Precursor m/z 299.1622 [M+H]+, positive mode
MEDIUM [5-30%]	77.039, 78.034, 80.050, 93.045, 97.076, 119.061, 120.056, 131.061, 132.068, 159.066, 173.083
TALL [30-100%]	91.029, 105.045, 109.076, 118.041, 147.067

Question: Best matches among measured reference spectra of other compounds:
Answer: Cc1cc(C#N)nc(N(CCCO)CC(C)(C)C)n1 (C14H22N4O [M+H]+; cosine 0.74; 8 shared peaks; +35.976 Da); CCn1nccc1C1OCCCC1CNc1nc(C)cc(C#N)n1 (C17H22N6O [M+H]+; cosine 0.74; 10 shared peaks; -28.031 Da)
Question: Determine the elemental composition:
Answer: C15H18N6O
Question: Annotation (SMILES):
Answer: n1c(C#N)cc(C)nc1NC1CCOC1c1cn(C)nc1C
Question: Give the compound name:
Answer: 2-{[(2R,3S)-2-(1,3-dimethyl-1H-pyrazol-4-yl)oxolan-3-yl]amino}-6-methylpyrimidine-4-carbonitrile
Question: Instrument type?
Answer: Bruker timsTOF Pro 2
Question: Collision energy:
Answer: 60 eV
Question: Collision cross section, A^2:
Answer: 165.8
